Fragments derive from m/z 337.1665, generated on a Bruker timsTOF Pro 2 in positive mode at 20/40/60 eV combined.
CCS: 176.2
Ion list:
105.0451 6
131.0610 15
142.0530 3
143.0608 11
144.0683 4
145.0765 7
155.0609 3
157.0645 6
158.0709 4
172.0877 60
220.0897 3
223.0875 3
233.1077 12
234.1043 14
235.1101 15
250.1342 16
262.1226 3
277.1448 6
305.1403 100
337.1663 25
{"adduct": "[M+H]+", "neutral_mass": "336.1586", "precursor_ion": "C19H21N4O2+", "fragments": "305.1403 C18H17N4O+, 277.1448 C17H17N4+, 172.0877 C10H10N3+, 158.0709 C9H8N3+, 143.0608 C9H7N2+", "neutral_losses": "CH4O (methanol) to 305.1403", "formula": "C19H20N4O2", "rdbe": "12", "groups": "ester, methoxy, aniline nitrogen, benzene ring, pyridine, pyrazole", "smiles": "C(=O)(OC)c1cc(NCc2cn(C)nc2-c2cccnc2)ccc1C"}
